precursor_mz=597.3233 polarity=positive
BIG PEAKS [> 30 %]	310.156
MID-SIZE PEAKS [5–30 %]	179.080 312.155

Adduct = [2M+Na]+
Formula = C13H25N3O2S
Fragments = 179.080 C7H12N2NaO2+
Smiles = CCCNC(=O)CCNC(=O)N1CCSCCC1C
Instrument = Bruker timsTOF Pro 2
Collision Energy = stepped 20/40/60 eV
Ccs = 240.8
